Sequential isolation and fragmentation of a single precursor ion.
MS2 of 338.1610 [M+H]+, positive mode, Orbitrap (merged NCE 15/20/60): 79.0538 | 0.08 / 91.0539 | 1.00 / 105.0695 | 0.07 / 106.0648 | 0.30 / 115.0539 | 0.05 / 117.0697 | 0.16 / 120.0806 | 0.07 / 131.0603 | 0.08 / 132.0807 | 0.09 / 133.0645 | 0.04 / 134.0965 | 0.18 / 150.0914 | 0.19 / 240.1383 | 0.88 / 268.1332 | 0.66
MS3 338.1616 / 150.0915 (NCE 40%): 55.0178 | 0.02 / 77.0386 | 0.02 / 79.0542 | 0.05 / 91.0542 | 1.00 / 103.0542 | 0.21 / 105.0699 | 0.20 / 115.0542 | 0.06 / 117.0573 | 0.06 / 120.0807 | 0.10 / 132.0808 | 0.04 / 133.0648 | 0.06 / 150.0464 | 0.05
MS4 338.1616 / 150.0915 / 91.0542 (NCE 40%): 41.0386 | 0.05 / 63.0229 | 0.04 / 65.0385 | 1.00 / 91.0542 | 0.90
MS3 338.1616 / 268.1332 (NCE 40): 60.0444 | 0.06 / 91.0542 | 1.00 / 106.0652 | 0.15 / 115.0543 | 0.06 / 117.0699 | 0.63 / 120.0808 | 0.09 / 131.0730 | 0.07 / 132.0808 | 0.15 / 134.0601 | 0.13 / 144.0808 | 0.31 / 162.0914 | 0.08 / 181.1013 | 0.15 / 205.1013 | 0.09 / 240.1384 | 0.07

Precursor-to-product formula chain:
C18H20N5O2+, minus C9H8N4O gives C9H12NO+, minus C2H5NO gives C7H7+
C18H20N5O2+, minus CH2N4 gives C17H18NO2+
1. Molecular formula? C18H19N5O2
2. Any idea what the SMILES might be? O=C(NC(CO)Cc1ccccc1)C(c1ccccc1)n1cnnn1
